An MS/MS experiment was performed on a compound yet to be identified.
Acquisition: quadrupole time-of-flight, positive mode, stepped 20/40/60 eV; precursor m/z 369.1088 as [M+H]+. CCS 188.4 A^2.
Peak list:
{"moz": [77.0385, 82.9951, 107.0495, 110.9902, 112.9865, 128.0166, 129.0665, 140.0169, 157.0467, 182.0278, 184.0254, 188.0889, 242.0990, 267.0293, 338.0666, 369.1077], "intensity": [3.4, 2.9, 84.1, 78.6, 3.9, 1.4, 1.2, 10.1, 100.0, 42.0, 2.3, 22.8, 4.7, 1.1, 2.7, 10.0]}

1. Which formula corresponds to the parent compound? C17H18F2N2O3S
2. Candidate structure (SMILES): CN(Cc1ccc(OC(F)F)cc1)C(=O)CCNC(=O)c1ccsc1
